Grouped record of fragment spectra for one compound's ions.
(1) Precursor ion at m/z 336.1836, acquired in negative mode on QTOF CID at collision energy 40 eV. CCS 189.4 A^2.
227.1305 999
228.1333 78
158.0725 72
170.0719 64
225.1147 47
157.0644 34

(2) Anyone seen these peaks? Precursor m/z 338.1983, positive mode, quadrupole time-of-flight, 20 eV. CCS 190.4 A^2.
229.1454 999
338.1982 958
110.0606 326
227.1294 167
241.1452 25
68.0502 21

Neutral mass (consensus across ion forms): 337.1909 from 336.1836 as [M-H]-, 337.1910 from 338.1983 as [M+H]+
{"formula": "C19H23N5O", "fragments": "from the [M+H]+ precursor, 229.1454 C13H17N4+; 227.1294 C13H15N4+; 110.0606 C6H8NO+", "smiles": "Cc1noc(C)c1CN1CCCC(c2n[nH]c(-c3ccccc3)n2)C1"}
